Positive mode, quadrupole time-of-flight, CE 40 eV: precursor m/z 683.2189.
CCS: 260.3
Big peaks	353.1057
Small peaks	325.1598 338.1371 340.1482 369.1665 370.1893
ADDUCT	[2M+Na]+
FORMULA	C16H18N4O2S
